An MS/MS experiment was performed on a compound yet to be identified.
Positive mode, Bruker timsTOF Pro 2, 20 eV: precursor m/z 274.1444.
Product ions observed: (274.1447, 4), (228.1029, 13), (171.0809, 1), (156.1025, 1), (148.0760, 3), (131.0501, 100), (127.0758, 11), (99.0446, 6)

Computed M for [M+H]+: 274.1444 - 1.0073 = 273.1371
Tolerance 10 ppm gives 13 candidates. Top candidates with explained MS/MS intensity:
C7H21FN5O3P +1.9 ppm, 87%
C16H19NO3 +2.3 ppm, 100%
C11H20ClN5O +5.4 ppm, 84%
C10H20N5O2P +6.1 ppm, 26%
C9H16FN7O2 +8.0 ppm, 26%
Top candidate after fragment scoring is C16H19NO3 at +2.3 ppm with RDBE 8.
Explained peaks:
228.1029 C14H14NO2+, loss of ethanol (C2H6O)
148.0760 C9H10NO+, loss of C7H10O2
131.0501 C9H7O+, loss of C7H13NO2
127.0758 C7H11O2+, loss of C9H9NO
99.0446 C5H7O2+, loss of C11H13NO
Fragmentation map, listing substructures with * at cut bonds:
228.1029 *C1CC(C(=O)NCc2coc3ccccc23)C1
148.0760 *NCc1coc2ccccc12
131.0501 *Cc1coc2ccccc12
127.0758 *C(=O)C1CC(OCC)C1
This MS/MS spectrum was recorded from CCOC1CC(C(=O)NCc2coc3ccccc23)C1, which has the formula C16H19NO3.
